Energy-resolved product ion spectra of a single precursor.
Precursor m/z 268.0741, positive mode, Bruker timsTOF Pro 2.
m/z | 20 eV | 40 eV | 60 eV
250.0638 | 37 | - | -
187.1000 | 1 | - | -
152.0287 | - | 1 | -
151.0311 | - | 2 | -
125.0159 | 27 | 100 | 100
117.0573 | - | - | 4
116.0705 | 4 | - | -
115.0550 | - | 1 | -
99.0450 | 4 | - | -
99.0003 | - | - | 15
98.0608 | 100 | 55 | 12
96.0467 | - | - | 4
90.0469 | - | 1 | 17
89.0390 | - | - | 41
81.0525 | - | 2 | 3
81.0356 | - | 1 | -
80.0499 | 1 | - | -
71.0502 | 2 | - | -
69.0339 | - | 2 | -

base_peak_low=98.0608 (C5H8NO+); base_peak_high=125.0159 (C7H6Cl+)
Q: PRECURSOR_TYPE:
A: [M+H]+
Q: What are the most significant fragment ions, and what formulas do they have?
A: 250.0638 C13H13ClNO2+, 125.0159 C7H6Cl+, 98.0608 C5H8NO+, 90.0469 C7H6+, 89.0390 C7H5+
Q: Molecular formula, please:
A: C13H14ClNO3
Q: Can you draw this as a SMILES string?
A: O=C(Cc1cccc(Cl)c1)NC1CC(C(=O)O)C1
Q: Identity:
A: (1s,3s)-3-[2-(3-chlorophenyl)acetamido]cyclobutane-1-carboxylic acid
